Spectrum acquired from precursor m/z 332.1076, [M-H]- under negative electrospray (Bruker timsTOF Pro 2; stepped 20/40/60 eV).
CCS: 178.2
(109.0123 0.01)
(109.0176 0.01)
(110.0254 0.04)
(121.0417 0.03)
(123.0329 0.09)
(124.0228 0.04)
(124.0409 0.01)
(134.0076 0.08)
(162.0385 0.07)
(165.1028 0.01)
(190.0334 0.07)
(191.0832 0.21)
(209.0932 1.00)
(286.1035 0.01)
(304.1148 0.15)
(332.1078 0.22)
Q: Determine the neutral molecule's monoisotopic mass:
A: 333.1147
Q: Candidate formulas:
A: C16H19N3O3S (+0.5 ppm), C14H21F2N3S2 (+1.1 ppm), C16H17ClFN5 (-2.3 ppm), C9H22ClFN5O3P (+4.8 ppm), C12H15N9OS (+8.6 ppm); 65 CHNOPSFCl formulas within 10 ppm
Q: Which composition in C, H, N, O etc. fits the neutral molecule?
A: C16H19N3O3S
Q: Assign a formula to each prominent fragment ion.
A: 304.1148 C15H18N3O2S-, 209.0932 C10H13N2O3-, 191.0832 C10H11N2O2-
Q: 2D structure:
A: CC(C)(CNC(=O)C12CCC(=O)N1c1ccccc1S2)C(N)=O
